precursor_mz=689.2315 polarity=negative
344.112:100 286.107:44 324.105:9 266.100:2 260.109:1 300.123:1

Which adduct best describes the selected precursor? [2M-H]-. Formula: C16H18F3NO4. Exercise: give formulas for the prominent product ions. 344.112 C16H17F3NO4-; 324.105 C16H16F2NO4-; 286.107 C14H15F3NO2-. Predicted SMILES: O=C(O)COc1cccc(NC(=O)C2CCCCC2C(F)(F)F)c1. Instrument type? Bruker timsTOF Pro 2. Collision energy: 40 eV. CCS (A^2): 238.0.
